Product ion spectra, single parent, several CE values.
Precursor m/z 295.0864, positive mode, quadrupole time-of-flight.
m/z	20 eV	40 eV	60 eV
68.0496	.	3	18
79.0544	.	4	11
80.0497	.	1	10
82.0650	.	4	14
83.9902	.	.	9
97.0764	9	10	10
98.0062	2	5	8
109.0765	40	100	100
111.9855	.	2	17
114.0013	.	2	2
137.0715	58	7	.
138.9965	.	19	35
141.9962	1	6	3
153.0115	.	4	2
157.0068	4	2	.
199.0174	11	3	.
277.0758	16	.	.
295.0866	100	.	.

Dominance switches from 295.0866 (C12H15N4O3S+) to 109.0765 (C6H9N2+) across the collision energy range.
{"adduct": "[M+H]+", "formula": "C12H14N4O3S", "smiles": "Cc1cc(C)n(CC(=O)NCc2nc(C(=O)O)cs2)n1"}
